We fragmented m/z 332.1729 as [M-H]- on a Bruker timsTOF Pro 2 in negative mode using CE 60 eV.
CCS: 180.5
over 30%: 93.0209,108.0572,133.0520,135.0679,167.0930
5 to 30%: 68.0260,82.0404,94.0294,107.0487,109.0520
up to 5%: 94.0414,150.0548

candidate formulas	C16H23N5O3 (+0.3 ppm), C8H25ClFN9O2 (-0.6 ppm), C11H26F3N5OS (-2.5 ppm), C15H28ClN3O3 (-5.2 ppm), C16H23F4N3 (-7.9 ppm); 22 CHNOPSFCl formulas within 10 ppm
formula	C16H23N5O3
smiles	CCc1noc(CC)c1CC(=O)N1CC(OC)CC1c1ncn[nH]1
